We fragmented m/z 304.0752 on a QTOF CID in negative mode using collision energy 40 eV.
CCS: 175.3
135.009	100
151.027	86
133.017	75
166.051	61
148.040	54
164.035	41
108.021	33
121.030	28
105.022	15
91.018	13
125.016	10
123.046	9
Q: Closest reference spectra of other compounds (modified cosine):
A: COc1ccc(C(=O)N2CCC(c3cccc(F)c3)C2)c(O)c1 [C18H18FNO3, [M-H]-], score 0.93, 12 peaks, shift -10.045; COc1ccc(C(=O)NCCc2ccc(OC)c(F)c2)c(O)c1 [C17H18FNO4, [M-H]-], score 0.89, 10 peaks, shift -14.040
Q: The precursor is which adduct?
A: [M-H]-
Q: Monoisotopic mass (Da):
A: 305.0819
Q: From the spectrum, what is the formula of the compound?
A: C16H16ClNO3
Q: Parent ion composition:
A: C16H15ClNO3-
Q: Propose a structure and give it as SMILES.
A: COc1ccc(C(=O)NCCc2ccc(Cl)cc2)c(O)c1
